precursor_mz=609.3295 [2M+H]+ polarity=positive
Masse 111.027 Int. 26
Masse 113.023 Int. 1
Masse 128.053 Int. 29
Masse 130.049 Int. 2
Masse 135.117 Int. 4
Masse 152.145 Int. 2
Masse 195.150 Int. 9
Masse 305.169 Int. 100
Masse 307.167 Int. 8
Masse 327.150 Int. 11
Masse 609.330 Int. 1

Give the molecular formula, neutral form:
C17H24N2OS
What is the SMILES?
O=C(NCCc1cccs1)NC1CC2CC1C1CCCC21
Exam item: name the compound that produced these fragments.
3-[2-(thiophen-2-yl)ethyl]-1-{tricyclo[5.2.1.0,2,6]decan-8-yl}urea
MS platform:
Bruker timsTOF Pro 2
CE:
20/40/60 eV combined
CCS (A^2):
250.9
